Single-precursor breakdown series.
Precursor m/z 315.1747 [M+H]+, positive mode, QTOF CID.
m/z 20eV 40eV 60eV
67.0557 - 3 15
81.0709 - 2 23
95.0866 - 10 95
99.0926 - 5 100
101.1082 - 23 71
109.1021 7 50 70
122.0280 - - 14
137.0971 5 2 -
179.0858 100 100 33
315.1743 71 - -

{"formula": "C15H26N2O3S", "smiles": "CS(=O)(=O)N1CCCN(C(=O)CC2CC3CCC2C3)CC1"}
